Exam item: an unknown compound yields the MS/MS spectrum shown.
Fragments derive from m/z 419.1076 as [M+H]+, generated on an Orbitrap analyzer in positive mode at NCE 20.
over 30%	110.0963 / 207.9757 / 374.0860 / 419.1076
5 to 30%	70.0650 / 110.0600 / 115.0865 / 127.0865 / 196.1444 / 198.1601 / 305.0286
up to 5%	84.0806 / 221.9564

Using [M+H]+, the arithmetic 419.1076 - 1.0073 gives 418.1003 Da for M.
The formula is C19H23BrN4O2 (-0.3 ppm, RDBE 10).
Interpretation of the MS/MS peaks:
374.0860 C18H21BrN3O+, loss of formamide (or NH3 + CO) (CH3NO)
305.0286 C14H14BrN2O+, loss of C5H10N2O
196.1444 C10H18N3O+, loss of C9H6BrNO
127.0865 C6H11N2O+, loss of C13H13BrN2O
110.0963 C7H12N+, loss of C12H12BrN3O2
Explained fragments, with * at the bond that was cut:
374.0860 *C1CCCN1C1CCN(C(=O)c2cc3c(Br)cccc3[nH]2)CC1
305.0286 *C1CCN(C(=O)c2cc3c(Br)cccc3[nH]2)CC1
196.1444 *N1CCC(N2CCCC2C(N)=O)CC1
127.0865 *C(*)N1CCCC1C(N)=O
We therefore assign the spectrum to NC(=O)C1CCCN1C1CCN(C(=O)c2cc3c(Br)cccc3[nH]2)CC1, a compound of formula C19H23BrN4O2.
